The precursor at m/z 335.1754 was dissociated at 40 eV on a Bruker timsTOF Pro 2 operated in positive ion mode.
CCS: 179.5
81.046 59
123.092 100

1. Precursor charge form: [M+H]+
2. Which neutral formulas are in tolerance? C11H20F2N8O2 (+1.2 ppm), C16H23ClN6 (+2.5 ppm), C9H25F2N6O3P (-3.8 ppm); 38 CHNOPSFCl formulas within 10 ppm
3. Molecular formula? C16H23ClN6
4. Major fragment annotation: 123.092 C7H11N2+, 81.046 C4H5N2+
5. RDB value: 8
6. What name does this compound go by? 1-(5-chloropyrimidin-2-yl)-4-[(1-propyl-1H-pyrazol-4-yl)methyl]-1,4-diazepane
7. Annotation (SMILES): CCCn1cc(CN2CCCN(c3ncc(Cl)cn3)CC2)cn1
